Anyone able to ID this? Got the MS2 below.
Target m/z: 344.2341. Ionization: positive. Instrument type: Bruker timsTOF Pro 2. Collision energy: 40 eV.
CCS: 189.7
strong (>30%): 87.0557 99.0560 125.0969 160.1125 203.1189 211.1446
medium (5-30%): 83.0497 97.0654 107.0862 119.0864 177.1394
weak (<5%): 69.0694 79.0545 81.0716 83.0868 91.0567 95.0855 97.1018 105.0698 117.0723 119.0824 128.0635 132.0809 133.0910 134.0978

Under [M+H]+, neutral M equals 344.2341 - 1.0073 = 343.2268 Da.
At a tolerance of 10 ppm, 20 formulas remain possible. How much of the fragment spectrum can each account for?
C17H30FN3O3 -0.9 ppm, 70%
C20H29N3O2 +2.5 ppm, 99%
C10H27F2N9O2 +3.6 ppm, 68%
C13H26FN9O +7.0 ppm, 85%
C17H33N3O2S -7.4 ppm, 69%
Formula C20H29N3O2 matches the most product ion signal (+2.5 ppm, 8 rings plus double bonds).
Fragment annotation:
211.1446 C11H19N2O2+, loss of C9H11N
203.1189 C12H15N2O+, loss of C8H15NO
160.1125 C11H14N+, loss of C9H16N2O2
125.0969 C8H13O+, loss of C12H17N3O
87.0557 C3H7N2O+, loss of C17H23NO
Match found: C20H29N3O2 / CC1(C)C(NC(=O)NCCN2CCc3ccccc3C2)C2CCOC21
